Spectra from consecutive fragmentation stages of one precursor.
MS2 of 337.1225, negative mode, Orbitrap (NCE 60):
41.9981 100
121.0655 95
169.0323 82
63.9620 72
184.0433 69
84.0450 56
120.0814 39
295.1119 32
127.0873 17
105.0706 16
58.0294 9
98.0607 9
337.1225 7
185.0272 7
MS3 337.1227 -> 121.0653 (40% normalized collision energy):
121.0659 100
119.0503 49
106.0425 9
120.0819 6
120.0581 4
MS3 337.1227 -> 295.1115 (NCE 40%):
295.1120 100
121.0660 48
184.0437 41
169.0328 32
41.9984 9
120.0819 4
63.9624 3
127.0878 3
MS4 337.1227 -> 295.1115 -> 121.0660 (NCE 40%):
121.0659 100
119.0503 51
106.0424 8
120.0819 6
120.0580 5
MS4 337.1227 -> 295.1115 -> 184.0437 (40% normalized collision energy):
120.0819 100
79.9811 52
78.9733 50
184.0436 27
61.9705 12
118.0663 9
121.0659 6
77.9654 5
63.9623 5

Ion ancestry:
C16H21N2O4S- -(C2H2O)-> C14H19N2O3S- -(C6H9NO)-> C8H10NO2S-
Q: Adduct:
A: [M-H]-
Q: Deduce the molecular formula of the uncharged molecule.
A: C16H22N2O4S
Q: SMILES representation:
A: CC(=O)N1CCCC(C(=O)NS(=O)(=O)c2ccc(C)c(C)c2)C1
